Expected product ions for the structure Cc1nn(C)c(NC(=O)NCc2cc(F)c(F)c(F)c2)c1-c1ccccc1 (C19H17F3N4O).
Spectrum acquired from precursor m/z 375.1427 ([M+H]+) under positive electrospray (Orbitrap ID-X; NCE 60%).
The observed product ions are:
mass;intensity
83.0240;33
118.0652;23
120.0809;26
130.0653;57
132.0683;30
144.0810;24
156.0683;23
157.0762;25
171.0920;27
173.0950;49
188.1185;100
214.0979;81
